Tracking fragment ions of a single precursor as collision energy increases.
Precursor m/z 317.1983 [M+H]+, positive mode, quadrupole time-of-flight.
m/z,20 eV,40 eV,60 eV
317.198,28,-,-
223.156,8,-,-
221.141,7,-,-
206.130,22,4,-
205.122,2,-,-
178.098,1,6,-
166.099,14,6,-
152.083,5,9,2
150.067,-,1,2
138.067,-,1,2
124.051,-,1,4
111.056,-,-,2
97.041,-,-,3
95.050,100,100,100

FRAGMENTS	206.130 C11H16N3O+; 166.099 C8H12N3O+; 95.050 C6H7O+
FORMULA	C17H24N4O2
SMILES	CCn1ccnc(N2CCC(NCc3occc3C)CC2)c1=O
